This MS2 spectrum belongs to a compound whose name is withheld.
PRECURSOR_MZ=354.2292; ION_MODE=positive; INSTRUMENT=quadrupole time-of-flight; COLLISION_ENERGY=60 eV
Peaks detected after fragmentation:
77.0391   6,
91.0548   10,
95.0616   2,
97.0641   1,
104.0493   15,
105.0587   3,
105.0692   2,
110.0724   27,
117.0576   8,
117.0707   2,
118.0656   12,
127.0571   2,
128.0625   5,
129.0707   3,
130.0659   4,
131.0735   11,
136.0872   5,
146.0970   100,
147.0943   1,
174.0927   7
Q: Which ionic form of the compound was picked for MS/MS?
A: [M+H]+
Q: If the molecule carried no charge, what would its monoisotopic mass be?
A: 353.2216
Q: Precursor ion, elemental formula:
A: C20H28N5O+
Q: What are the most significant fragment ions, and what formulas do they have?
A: 146.0970 C10H12N+; 131.0735 C9H9N+; 118.0656 C8H8N+; 110.0724 C5H8N3+; 104.0493 C7H6N+
Q: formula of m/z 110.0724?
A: C5H8N3+
Q: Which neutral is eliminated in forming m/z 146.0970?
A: C10H16N4O
Q: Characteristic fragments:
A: 77.0391 = phenyl
Q: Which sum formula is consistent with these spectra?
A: C20H27N5O
Q: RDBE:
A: 10
Q: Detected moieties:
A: amide, aniline nitrogen, benzene ring, piperidine, pyrrolidine, imidazole
Q: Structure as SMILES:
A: Cn1ccnc1N1CCC(NC(=O)c2cccc(N3CCCC3)c2)CC1
